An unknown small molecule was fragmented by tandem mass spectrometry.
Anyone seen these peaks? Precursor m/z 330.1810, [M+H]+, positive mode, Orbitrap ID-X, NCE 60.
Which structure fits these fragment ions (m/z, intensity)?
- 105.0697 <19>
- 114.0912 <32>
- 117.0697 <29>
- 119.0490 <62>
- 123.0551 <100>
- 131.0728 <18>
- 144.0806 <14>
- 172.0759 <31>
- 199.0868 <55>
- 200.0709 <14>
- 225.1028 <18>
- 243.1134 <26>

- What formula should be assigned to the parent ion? C18H24N3O3+
- Note: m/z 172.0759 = C11H10NO+
- What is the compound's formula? C18H23N3O3
- Unsaturation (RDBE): 9
- Compound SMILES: Cc1ccc(-c2cc(CC(=O)NCCN3CCOCC3)no2)cc1
